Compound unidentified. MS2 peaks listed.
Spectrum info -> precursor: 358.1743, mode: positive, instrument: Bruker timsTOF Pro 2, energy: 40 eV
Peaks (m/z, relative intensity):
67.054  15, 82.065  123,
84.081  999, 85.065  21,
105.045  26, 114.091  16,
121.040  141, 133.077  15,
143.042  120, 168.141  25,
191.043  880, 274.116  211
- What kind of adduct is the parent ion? [M+H]+
- Major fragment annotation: 274.116 C12H15F3N3O+, 191.043 C7H6F3N2O+, 143.042 C6H5F2N2+, 121.040 C6H5N2O+, 84.081 C5H10N+, 82.065 C5H8N+
- Annotation, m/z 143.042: C6H5F2N2+
- Proposed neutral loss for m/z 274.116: C5H8O
- Based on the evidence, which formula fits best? C17H22F3N3O2
- Hydrogen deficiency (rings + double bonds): 7
- What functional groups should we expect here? amide, pyridine, piperidine, trifluoromethyl
- Annotation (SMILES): CCC(C)C(=O)N1CCC(N(C(=O)C(F)(F)F)c2cccnc2)CC1
